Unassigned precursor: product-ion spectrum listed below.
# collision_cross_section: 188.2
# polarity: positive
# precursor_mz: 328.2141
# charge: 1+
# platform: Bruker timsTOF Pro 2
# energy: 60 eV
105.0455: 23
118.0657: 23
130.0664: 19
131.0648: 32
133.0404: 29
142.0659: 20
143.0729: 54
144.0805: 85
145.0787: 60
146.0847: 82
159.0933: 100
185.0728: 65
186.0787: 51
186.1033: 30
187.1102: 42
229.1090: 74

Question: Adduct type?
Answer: [M+H]+
Question: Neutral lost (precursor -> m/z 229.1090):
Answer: C6H13N
Question: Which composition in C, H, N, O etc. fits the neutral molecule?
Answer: C18H25N5O
Question: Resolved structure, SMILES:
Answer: C=CCC(CC)NC(=O)NCc1ccc(-n2nc(C)cc2C)nc1
